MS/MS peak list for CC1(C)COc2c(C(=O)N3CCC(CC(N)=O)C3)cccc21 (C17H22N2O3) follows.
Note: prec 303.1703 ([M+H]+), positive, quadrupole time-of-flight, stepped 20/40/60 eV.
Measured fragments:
S (>30%) | 133.0289, 175.0760, 303.1710
M (5-30%) | 91.0546, 105.0338
W (<5%) | 77.0387, 132.0569, 147.0446
